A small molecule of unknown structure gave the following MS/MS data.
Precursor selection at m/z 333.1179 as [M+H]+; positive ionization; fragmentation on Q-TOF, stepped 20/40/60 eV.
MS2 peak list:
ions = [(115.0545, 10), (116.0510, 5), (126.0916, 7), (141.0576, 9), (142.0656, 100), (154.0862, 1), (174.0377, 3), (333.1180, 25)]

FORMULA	C19H16N4S
SMILES	Cc1ccc(-c2nnc(SCc3cccc4cccnc34)[nH]2)cc1
